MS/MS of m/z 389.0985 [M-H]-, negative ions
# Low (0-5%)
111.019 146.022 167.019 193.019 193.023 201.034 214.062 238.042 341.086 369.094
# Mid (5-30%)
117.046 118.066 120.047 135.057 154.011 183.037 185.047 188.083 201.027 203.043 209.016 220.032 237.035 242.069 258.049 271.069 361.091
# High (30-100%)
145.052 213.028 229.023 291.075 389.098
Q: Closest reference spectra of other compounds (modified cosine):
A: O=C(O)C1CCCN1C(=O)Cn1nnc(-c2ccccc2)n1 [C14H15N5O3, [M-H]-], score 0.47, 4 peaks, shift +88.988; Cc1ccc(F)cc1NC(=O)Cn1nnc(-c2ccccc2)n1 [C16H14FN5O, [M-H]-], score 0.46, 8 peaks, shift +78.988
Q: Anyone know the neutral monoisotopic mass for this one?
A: 390.1052
Q: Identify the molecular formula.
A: C17H13F3N6O2
Q: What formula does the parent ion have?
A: C17H12F3N6O2-
Q: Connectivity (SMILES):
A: O=C(Cn1nnc(-c2ccccc2)n1)NCC(=O)Nc1ccc(F)c(F)c1F
Q: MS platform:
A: Bruker timsTOF Pro 2
Q: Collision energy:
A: 20 eV
Q: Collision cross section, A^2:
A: 188.4
